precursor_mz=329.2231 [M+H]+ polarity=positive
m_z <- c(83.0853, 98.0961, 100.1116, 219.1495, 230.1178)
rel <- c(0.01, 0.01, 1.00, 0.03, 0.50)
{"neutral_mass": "328.2151", "formula": "C20H28N2O2", "rdbe": "8", "smiles": "CC1CCN(C(=O)c2ccccc2NC(=O)C2CCCCC2)CC1", "instrument": "Orbitrap ID-X", "collision_energy": "20% (normalized)"}
